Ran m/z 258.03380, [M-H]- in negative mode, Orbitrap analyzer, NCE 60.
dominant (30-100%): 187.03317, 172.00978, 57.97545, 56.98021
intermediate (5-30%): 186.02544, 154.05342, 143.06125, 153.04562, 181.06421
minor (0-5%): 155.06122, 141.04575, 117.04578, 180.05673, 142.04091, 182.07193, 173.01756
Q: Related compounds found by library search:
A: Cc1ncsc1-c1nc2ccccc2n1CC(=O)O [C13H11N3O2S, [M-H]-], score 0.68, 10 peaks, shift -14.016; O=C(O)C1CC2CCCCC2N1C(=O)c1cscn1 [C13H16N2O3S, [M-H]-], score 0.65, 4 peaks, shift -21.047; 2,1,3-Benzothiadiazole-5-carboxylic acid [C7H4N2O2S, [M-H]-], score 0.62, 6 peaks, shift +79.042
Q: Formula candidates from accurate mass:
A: C12H9N3O2S (-1.8 ppm), C10H3F2N7 (-2.8 ppm), C7H12F2NO5P (-4.0 ppm), C14H10ClNO2 (+4.1 ppm), C8H12ClF2NO4 (-4.7 ppm); 16 CHNOPSFCl formulas within 5 ppm
Q: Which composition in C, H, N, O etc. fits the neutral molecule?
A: C12H9N3O2S
Q: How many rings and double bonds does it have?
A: 10
Q: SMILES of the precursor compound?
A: c1ccc2c(c1)[nH]c(-c1cscn1)[n+]2CC(=O)[O-]
